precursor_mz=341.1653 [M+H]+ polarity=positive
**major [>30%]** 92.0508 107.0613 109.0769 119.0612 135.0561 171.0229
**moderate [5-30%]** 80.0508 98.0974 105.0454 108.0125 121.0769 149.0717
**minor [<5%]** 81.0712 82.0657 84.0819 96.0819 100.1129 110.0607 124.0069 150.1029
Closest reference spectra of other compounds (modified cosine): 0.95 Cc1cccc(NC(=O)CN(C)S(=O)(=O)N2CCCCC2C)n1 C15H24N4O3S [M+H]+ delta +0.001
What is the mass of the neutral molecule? 340.1569
Formula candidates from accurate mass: C12H25FN4O4S (-0.1 ppm), C10H19F3N8O2 (-0.8 ppm), C15H24N4O3S (+3.3 ppm), C14H26ClFN2O4 (+4.4 ppm); 44 CHNOPSFCl formulas within 10 ppm
Determine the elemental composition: C15H24N4O3S
Q: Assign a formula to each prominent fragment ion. 135.0561 C7H7N2O+, 119.0612 C7H7N2+, 109.0769 C6H9N2+, 107.0613 C6H7N2+, 92.0508 C6H6N+
Please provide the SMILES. C(C(=O)Nc1ccc(C)cn1)N(C)S(=O)(=O)N1CCCCC1C
Instrument: Bruker timsTOF Pro 2
Energy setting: 60 eV
